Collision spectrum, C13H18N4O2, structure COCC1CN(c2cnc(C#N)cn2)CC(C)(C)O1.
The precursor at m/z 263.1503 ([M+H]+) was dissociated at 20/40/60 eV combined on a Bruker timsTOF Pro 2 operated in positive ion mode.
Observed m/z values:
Large (>30%): 263.151
Medium (5-30%): 94.041 / 106.041 / 120.056 / 133.052 / 145.051 / 147.068 / 159.067 / 187.098 / 191.093 / 231.125 / 245.141
